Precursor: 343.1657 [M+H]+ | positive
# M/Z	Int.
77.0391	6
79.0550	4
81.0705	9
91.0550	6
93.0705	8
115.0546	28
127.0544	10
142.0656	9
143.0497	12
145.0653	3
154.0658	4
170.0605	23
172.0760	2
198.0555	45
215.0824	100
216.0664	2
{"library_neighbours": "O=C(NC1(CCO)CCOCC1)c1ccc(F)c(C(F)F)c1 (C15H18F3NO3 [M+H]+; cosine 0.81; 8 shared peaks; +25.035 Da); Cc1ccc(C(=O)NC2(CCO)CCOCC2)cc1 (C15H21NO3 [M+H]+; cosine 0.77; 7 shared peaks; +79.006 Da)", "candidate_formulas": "C14H25F3N2O2S (-1.3 ppm), C19H22N2O4 (+1.4 ppm), C19H25ClF2O (+6.5 ppm), C15H28ClFO5 (-7.3 ppm); 58 CHNOPSFCl formulas within 10 ppm", "formula": "C19H22N2O4", "smiles": "O=C(NC1(CCO)CCOCC1)c1noc2c1CCc1ccccc1-2", "instrument": "Bruker timsTOF Pro 2", "collision_energy": "20/40/60 eV combined"}
